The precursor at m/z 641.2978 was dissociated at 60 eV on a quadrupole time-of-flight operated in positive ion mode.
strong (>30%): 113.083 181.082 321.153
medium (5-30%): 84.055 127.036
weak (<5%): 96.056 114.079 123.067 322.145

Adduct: [2M+H]+
Formula: C16H18F2N4O
Smiles: Cn1cnnc1CNC(=O)C1(c2ccc(F)cc2F)CCCC1
